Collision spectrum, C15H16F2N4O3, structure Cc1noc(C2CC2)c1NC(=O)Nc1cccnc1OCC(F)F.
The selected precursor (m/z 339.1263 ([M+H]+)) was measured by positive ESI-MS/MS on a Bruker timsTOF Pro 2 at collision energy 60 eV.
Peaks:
69.035, 12; 81.046, 22; 82.054, 40; 91.030, 74; 92.037, 51; 108.033, 19; 109.040, 26; 110.048, 99; 119.025, 97; 136.027, 99; 137.035, 100; 148.101, 12
